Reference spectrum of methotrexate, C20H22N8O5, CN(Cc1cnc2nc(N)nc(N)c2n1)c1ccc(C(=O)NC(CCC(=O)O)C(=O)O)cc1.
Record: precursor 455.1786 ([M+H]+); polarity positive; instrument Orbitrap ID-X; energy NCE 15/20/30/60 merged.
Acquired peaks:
> 30 % at m/z 134.060 [C8H8NO+]	175.073 [C7H7N6+]	308.125 [C15H14N7O+].
5–30 % at m/z 133.051	176.080 [C7H8N6+]	455.178 [C20H23N8O5+].
≤ 5 % at m/z 106.065 [C7H8N+]	148.062 [C6H6N5+]	160.062 [C7H6N5+]	177.088 [C7H9N6+].
